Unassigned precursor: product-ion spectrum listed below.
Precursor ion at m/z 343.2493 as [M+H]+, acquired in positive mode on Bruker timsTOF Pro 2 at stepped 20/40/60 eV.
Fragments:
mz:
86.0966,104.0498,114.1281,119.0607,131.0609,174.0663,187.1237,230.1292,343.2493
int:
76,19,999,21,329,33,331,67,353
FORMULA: C20H30N4O
GROUPS: tertiary amine, aniline nitrogen, benzene ring, piperidine
SMILES: N(CC)(CC)C(CC)c1nc(-c2ccc(N3CCCCC3)cc2)no1
NAME: diethyl(1-{3-[4-(piperidin-1-yl)phenyl]-1,2,4-oxadiazol-5-yl}propyl)amine
